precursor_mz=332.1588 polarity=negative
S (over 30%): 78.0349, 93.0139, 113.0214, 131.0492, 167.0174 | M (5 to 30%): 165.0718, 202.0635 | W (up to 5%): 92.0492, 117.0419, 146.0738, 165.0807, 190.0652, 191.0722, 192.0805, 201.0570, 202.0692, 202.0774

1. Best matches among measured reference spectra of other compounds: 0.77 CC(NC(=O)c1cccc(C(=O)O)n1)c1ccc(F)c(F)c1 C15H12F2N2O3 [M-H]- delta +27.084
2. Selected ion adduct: [M-H]-
3. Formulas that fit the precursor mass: C15H22F3N3O2 (-1.0 ppm), C18H21F2N3O (+2.4 ppm), C8H22F3N9S (-3.1 ppm), C15H28ClN3OS (+5.7 ppm), C15H25F2N3OS (-7.7 ppm); 32 CHNOPSFCl formulas within 10 ppm
4. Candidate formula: C18H21F2N3O
5. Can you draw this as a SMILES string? CC(C)C(NC(=O)N(C)Cc1ccncc1)c1ccc(F)cc1F
6. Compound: 1-[1-(2,4-difluorophenyl)-2-methylpropyl]-3-methyl-3-[(pyridin-4-yl)methyl]urea
7. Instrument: Bruker timsTOF Pro 2
8. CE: 40 eV
9. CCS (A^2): 179.0
